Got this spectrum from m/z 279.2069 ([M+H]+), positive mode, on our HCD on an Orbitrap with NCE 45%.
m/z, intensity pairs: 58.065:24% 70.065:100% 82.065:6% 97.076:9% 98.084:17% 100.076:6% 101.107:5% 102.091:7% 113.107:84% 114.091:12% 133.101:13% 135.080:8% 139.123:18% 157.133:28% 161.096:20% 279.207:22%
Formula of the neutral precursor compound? C16H26N2O2
Annotated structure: Cc1cccc(OCC(O)CN2CCN(C)CC2)c1C
